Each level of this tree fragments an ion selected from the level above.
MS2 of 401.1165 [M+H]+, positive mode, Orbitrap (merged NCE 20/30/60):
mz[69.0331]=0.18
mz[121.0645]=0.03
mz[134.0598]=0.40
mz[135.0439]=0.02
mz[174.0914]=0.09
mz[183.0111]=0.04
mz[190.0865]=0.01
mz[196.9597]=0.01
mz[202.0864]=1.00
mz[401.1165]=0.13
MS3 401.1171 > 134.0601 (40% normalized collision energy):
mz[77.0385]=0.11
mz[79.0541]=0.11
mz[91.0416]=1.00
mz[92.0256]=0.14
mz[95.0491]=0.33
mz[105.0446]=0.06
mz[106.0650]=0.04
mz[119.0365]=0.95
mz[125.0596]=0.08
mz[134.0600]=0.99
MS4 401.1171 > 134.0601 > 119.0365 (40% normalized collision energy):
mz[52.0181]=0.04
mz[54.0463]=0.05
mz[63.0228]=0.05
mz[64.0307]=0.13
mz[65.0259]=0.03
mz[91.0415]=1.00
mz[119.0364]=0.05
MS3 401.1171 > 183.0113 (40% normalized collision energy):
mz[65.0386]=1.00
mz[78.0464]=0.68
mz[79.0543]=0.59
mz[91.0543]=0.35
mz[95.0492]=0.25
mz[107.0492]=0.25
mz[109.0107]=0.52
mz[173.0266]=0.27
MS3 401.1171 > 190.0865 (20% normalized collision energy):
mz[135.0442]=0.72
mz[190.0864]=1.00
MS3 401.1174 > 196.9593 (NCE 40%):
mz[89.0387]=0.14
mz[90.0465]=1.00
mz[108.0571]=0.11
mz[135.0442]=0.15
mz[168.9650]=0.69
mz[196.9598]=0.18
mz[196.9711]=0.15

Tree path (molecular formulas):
C20H21N2O5S+ -(C12H13NO4S)-> C8H8NO+ -(CH3)-> C7H5NO+
C20H21N2O5S+ -(C12H14N2O2)-> C8H7O3S+
C20H21N2O5S+ -(C9H9NO3S)-> C11H12NO2+
- Elemental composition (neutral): C20H20N2O5S
- What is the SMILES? COc1ccc(-c2nc(CCNC(=O)c3cccc(S(C)(=O)=O)c3)co2)cc1
